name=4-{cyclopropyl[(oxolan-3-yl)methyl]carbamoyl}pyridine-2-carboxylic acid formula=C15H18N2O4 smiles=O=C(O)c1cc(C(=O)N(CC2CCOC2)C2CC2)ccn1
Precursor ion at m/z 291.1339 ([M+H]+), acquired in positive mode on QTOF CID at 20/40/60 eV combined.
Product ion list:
tall (above 30% of base peak) | 247.145 [C14H19N2O2+]; 291.135 [C15H19N2O4+]
medium (5-30%) | 78.035 [C5H4N+]; 83.050 [C5H7O+]; 91.055 [C7H7+]; 106.029 [C6H4NO+]; 108.045 [C6H6NO+]; 117.059 [C8H7N+]; 118.065 [C8H8N+]; 162.092; 245.129 [C14H17N2O2+]; 273.124 [C15H17N2O3+]
